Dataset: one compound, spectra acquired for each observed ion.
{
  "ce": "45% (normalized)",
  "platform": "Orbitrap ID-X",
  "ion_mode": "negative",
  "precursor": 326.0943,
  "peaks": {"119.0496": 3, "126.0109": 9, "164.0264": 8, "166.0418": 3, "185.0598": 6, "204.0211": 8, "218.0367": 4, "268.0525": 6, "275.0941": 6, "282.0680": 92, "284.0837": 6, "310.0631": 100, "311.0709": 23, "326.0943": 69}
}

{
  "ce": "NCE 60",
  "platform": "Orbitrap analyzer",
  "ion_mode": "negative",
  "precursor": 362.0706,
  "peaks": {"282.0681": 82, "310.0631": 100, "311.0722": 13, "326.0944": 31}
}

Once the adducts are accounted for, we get 327.1016 from 326.0943 as [M-H]-, 327.1012 from 362.0706 as [M+Cl]-.
What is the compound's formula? C19H18ClNO2. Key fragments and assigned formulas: from the [M+Cl]- precursor, 326.0944 C19H17ClNO2-, 311.0722 C18H14ClNO2-, 310.0631 C18H13ClNO2-, 282.0681 C17H13ClNO-. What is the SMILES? c1cc(OC)ccc1C1CC(=O)C=C(Nc2ccc(Cl)cc2)C1.
